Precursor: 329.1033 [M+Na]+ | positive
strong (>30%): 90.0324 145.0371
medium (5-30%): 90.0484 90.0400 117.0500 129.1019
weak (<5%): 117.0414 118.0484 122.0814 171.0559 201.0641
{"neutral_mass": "306.1135", "formula": "C16H19ClN2O2", "fragments": "171.0559 C10H7N2O+, 129.1019 C6H13N2O+, 90.0324 C4H5NNa+", "groups": "alcohol; tertiary amine; benzene ring; aryl chloride", "smiles": "c1cc(-c2cnc(CN(CCCO)C3CC3)o2)ccc1Cl", "instrument": "Bruker timsTOF Pro 2", "collision_energy": "60 eV", "ccs": "181.6"}
